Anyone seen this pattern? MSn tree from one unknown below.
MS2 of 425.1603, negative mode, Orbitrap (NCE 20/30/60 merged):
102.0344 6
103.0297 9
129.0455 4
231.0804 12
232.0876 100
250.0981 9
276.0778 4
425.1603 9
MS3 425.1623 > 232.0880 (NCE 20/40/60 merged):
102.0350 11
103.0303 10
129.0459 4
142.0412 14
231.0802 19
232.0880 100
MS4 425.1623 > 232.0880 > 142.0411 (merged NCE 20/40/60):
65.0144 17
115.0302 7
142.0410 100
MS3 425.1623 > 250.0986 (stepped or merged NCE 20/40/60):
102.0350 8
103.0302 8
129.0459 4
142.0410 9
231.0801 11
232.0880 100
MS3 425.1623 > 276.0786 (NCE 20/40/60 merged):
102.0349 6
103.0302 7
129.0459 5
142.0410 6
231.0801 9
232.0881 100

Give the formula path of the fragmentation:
C25H21N4O3- -(C10H11NO3)-> C15H10N3-
- Name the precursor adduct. [M-H]-
- So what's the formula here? C25H22N4O3
- What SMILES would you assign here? COc1cc(CNC(=O)c2cnc(-c3ccccc3)nc2-c2ccncc2)cc(OC)c1
